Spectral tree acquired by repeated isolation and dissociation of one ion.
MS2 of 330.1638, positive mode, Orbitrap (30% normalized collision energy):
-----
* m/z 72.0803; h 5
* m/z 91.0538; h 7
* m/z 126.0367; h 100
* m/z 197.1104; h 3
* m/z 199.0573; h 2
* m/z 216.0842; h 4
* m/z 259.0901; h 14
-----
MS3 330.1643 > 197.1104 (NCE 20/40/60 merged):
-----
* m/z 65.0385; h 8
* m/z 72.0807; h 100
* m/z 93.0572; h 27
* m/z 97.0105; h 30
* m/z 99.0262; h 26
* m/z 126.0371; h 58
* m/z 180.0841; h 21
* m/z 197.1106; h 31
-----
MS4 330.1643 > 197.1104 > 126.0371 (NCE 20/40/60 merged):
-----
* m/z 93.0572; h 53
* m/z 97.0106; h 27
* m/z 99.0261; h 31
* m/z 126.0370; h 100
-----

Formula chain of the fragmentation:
C18H24N3OS+ -(C8H7NO)-> C10H17N2S+ -(C4H9N)-> C6H8NS+
- Which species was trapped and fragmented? [M+H]+
- Which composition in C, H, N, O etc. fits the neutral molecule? C18H23N3OS
- Annotation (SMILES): c1(CNC(=O)NCC(c2ccsc2)N2CCCC2)ccccc1
